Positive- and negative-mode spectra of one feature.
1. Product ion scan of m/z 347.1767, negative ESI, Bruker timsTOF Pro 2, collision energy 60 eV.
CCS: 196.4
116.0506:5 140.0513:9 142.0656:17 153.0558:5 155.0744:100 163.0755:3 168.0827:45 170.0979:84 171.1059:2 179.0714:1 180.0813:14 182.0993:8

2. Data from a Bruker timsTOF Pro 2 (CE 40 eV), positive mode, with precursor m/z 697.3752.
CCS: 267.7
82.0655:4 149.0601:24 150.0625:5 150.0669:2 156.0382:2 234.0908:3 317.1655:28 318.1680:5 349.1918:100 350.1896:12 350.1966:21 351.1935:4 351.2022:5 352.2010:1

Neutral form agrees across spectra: 348.1840 from 347.1767 as [M-H]-; 348.1840 from 697.3752 as [2M+H]+.
Question: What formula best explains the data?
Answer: C22H24N2O2
Question: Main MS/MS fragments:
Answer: from the [M-H]- precursor, 180.0813 C13H10N-, 170.0979 C12H12N-, 168.0827 C12H10N-, 155.0744 C11H9N-, 142.0656 C10H8N-
Question: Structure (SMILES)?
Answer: [nH]1c(C2CCN(C(=O)c3cccc(COC)c3)CC2)cc2ccccc12
